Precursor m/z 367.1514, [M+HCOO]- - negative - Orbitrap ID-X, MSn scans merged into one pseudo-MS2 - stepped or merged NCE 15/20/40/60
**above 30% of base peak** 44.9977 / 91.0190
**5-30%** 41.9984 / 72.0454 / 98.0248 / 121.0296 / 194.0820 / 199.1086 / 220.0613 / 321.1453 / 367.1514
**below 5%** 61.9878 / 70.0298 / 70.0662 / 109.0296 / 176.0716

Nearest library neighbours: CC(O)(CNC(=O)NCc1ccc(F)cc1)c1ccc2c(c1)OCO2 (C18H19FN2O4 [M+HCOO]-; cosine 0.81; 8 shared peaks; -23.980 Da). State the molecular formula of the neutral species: C16H22N2O5. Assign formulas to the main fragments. 321.1453 C16H21N2O5-; 91.0190 C6H3O-; 72.0454 C3H6NO-; 44.9977 CHO2-; 41.9984 CNO-. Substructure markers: 41.9984 = cyanate. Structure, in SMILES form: CC(O)(CNC(=O)NC1CCOCC1)c1ccc2c(c1)OCO2.
